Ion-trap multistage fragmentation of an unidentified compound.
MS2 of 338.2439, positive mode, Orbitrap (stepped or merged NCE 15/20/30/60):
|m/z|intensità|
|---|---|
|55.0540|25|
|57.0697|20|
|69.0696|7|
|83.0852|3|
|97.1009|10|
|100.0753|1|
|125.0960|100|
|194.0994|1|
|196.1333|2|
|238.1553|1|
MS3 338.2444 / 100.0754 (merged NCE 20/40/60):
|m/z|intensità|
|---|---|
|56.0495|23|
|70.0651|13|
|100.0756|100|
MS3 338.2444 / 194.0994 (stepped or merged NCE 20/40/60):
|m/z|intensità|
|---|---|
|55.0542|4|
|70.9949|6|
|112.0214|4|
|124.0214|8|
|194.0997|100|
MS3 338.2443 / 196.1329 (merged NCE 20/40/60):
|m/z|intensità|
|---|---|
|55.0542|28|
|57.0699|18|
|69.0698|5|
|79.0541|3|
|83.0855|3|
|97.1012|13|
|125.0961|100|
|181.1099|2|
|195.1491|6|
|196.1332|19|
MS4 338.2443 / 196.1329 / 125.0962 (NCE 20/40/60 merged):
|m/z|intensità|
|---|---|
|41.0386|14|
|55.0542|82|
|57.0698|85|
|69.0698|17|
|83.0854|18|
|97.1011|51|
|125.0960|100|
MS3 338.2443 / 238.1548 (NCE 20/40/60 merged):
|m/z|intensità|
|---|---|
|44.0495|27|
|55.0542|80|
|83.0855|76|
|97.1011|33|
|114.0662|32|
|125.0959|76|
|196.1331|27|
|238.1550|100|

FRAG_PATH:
C18H32N3O3+, minus C6H12O gives C12H20N3O2+
1. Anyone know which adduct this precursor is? [M+H]+
2. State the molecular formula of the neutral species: C18H31N3O3
3. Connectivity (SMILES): CC(C)COC(C)c1noc(CN(C)C(=O)C2C(C)(C)C2(C)C)n1
